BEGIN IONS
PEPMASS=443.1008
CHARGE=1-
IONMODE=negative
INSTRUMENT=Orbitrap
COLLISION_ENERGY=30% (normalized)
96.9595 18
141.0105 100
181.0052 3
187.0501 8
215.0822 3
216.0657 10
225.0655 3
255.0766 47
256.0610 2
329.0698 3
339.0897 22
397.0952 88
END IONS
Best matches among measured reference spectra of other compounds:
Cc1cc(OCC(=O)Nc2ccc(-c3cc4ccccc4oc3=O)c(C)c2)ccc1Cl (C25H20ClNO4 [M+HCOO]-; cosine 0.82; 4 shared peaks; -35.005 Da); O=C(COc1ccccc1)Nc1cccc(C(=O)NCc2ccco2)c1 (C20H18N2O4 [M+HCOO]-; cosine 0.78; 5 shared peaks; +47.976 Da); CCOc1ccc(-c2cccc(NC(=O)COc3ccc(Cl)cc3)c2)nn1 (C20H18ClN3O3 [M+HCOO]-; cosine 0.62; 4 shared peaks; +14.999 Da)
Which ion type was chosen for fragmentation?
[M+HCOO]-
If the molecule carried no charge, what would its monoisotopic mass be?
398.1033
Identify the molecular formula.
C21H19ClN2O4
Moieties:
amide; benzene ring; furan; aryl chloride
Give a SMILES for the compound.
Cc1ccc(NC(=O)c2ccco2)cc1NC(=O)COc1ccc(Cl)cc1C
